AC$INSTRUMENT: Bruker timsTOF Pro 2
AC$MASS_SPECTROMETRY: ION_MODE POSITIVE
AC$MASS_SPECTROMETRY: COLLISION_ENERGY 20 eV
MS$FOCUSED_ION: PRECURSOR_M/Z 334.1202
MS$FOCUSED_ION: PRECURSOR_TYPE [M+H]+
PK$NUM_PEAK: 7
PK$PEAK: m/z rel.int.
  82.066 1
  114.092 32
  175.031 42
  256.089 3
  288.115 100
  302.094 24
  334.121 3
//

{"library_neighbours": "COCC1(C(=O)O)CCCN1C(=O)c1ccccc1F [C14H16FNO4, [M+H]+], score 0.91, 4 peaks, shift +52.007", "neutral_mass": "333.1125", "formula": "C16H16FN3O4", "fragments": "302.094 C15H13FN3O3+, 288.115 C15H15FN3O2+, 175.031 C9H4FN2O+, 114.092 C6H12NO+", "neutral_losses": "CH4O (methanol) to 302.094, CH2O2 (formic acid (or H2O + CO)) to 288.115", "rdbe": "10", "smiles": "COCC1(C(=O)O)CCCN1C(=O)c1cc(F)cc2nccnc12"}
